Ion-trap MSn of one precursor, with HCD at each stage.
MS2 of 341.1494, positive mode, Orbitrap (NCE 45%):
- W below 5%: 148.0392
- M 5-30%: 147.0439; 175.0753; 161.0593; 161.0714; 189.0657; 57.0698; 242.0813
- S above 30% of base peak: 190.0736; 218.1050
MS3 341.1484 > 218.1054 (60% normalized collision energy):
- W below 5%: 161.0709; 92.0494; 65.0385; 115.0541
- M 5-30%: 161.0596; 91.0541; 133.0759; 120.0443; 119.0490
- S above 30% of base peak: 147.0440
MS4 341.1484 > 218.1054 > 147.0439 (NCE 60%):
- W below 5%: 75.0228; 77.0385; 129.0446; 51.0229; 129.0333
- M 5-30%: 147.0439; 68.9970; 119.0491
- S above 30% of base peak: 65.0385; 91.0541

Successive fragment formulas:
C19H21N2O4+ -(C7H7O2)-> C12H14N2O2+
{"adduct": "[M+H]+", "formula": "C19H20N2O4", "smiles": "CCOc1ccc(-c2n[nH]c(C)c2Oc2cccc(OC)c2)c(O)c1"}
